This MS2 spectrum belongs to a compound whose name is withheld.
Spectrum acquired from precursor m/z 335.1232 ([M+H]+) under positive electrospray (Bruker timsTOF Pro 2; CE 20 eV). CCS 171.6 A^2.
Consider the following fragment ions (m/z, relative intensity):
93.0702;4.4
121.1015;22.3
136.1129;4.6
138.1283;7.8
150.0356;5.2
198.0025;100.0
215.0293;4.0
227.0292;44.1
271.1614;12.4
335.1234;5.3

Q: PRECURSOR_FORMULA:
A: C17H20FN2O2S+
Q: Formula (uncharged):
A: C17H19FN2O2S
Q: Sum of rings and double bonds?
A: 9
Q: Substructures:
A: sulfonamide, benzene ring, indole, aryl fluoride
Q: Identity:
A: 3-({1-cyclopropyl-2-azaspiro[3.3]heptan-2-yl}sulfonyl)-4-fluoro-1H-indole
Q: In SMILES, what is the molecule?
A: c1cc(F)c2c(S(=O)(=O)N3CC4(CCC4)C3C3CC3)c[nH]c2c1
